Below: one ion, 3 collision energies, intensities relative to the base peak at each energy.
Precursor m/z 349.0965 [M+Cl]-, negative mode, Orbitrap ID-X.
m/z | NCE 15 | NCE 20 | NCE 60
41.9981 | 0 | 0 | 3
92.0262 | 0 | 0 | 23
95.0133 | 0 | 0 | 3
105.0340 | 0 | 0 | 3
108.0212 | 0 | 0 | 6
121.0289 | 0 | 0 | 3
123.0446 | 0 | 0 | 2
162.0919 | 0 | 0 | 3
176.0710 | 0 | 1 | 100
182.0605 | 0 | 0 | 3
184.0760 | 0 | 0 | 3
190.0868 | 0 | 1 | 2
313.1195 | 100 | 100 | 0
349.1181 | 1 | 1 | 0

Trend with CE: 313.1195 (C17H17N2O4-) dominant early, 176.0710 (C10H10NO2-) dominant late.
1. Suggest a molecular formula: C17H18N2O4
2. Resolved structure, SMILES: CC(C)(NC(=O)c1cccc(OCc2cccnc2)c1)C(=O)O
